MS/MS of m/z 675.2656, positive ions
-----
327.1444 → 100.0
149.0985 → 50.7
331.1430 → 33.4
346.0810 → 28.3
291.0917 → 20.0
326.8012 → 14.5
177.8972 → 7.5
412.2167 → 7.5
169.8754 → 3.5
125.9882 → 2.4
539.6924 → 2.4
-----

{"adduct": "[2M+Na]+", "formula": "C17H18N4O3", "smiles": "CCC(NC(=O)c1ccc2n[nH]c(=O)n2c1)c1ccc(OC)cc1", "instrument": "Bruker timsTOF Pro 2", "collision_energy": "60 eV", "ccs": "238.0"}
